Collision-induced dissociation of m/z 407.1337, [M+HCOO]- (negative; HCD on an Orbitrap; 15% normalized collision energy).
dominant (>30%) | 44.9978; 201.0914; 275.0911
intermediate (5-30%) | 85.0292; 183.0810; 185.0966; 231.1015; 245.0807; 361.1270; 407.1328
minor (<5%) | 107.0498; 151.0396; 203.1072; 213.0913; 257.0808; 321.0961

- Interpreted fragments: 275.0911 C15H15O5-, 231.1015 C14H15O3-, 201.0914 C13H13O2-, 85.0292 C4H5O2-, 44.9978 CHO2-
- What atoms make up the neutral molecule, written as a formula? C19H22O7
- What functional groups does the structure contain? ester; lactone; aldehyde; alcohol
- Name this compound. Deacetylorientalide
- SMILES: C=C(C)C(=O)OC1C(O)C(C=O)=CCCC(CO)=CC2OC(=O)C(=C)C21
